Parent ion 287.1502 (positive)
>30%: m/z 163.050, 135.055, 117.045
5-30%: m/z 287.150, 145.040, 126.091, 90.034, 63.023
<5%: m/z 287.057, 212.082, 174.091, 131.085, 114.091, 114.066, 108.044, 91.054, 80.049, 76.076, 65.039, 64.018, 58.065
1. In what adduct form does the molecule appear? [M+H]+
2. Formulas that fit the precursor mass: C15H18N4O2 (-0.2 ppm), C15H26OS2 (+1.5 ppm), C8H18N10S (-2.6 ppm), C10H19ClN8 (+2.8 ppm); 12 CHNOPSFCl formulas within 5 ppm
3. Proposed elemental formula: C15H18N4O2
4. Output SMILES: CN1CCOC2CN(C(=O)c3ccc4cc[nH]c4n3)CC21
5. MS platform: Orbitrap ID-X, MSn scans merged into one pseudo-MS2
6. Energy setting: merged NCE 20/30/40/60
